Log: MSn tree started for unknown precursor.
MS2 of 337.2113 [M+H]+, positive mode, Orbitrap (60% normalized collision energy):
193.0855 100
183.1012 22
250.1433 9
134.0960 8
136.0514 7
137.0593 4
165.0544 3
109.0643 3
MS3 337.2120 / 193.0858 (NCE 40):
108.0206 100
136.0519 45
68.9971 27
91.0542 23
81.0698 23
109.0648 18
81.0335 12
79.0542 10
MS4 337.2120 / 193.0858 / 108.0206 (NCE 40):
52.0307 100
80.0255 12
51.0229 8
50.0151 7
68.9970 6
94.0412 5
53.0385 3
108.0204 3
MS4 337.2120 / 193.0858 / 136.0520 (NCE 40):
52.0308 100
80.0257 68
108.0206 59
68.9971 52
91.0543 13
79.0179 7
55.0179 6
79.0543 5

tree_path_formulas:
C18H29N2O4+, minus C7H16N2O gives C11H13O3+, minus C3H5O gives C8H8O2+
1. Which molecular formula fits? C18H28N2O4
2. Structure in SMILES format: CCOc1cc(OCC)cc(C(=O)NCCCN2CCOCC2)c1
